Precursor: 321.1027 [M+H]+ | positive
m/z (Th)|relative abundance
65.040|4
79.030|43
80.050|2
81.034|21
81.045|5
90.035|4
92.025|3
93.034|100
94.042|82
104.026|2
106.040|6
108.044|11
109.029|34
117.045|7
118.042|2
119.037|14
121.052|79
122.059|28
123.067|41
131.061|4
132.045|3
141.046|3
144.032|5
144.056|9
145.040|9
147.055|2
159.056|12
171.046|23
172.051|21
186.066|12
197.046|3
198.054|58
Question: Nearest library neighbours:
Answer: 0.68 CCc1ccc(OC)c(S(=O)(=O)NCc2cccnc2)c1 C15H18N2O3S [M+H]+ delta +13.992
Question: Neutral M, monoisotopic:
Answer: 320.0943
Question: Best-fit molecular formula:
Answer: C14H16N4O3S
Question: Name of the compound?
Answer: N-(4-cyano-1-methyl-1H-pyrazol-3-yl)-4-(propan-2-yloxy)benzene-1-sulfonamide
Question: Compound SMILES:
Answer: CC(C)Oc1ccc(S(=O)(=O)Nc2nn(C)cc2C#N)cc1
Question: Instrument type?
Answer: Bruker timsTOF Pro 2
Question: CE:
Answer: 60 eV
